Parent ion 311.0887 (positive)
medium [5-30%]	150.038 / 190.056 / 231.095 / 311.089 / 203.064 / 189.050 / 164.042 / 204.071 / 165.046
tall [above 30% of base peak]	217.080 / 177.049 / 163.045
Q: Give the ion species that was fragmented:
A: [M+H]+
Q: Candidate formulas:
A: C14H18N2O2S2 (+1.5 ppm), C9H13F3N6OS (-3.0 ppm), C16H19ClO2S (+6.4 ppm), C10H18N2O7S (-6.6 ppm); 65 CHNOPSFCl formulas within 10 ppm
Q: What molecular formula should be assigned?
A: C14H18N2O2S2
Q: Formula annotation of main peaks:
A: 217.080 C12H13N2S+; 177.049 C9H9N2S+; 150.038 C8H8NS+
Q: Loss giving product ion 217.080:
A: C2H6O2S
Q: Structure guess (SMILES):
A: C1CC(CS(C)(=O)=O)N(c2nc3cccc(C)c3s2)C1
Q: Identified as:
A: 2-[(2R)-2-(methanesulfonylmethyl)pyrrolidin-1-yl]-7-methyl-1,3-benzothiazole
Q: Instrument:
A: Bruker timsTOF Pro 2
Q: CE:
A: 40 eV
Q: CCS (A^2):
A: 164.9
